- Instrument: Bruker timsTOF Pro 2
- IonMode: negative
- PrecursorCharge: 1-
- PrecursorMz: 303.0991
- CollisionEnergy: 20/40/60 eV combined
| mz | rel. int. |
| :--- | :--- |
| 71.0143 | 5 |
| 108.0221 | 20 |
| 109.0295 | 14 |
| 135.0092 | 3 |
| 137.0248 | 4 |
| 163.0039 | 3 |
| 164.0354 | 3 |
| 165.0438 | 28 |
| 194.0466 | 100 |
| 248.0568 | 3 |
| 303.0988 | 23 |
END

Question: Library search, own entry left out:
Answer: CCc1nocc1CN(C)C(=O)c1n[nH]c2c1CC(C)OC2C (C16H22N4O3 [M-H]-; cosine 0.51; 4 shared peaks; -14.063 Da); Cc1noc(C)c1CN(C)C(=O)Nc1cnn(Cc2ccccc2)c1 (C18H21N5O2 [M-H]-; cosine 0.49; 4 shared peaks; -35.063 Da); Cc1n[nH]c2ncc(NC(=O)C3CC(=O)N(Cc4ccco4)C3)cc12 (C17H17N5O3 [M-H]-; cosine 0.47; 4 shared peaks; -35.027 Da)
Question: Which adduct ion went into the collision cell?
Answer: [M-H]-
Question: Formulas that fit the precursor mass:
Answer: C11H12F4N6 (+1.4 ppm), C15H16N2O5 (+1.5 ppm), C8H13F5N6O (-2.4 ppm), C18H21ClS (+3.7 ppm), C15H16F4O2 (-7.5 ppm); 50 CHNOPSFCl formulas within 10 ppm
Question: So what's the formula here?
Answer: C15H16N2O5
Question: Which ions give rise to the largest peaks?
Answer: 194.0466 C9H8NO4-, 164.0354 C8H6NO3-, 137.0248 C7H5O3-, 135.0092 C7H3O3-, 109.0295 C6H5O2-, 108.0221 C6H4O2-
Question: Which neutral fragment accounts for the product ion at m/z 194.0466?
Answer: C6H7NO
Question: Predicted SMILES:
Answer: CCc1nocc1CN(C)C(=O)c1cc2c(cc1O)OCO2
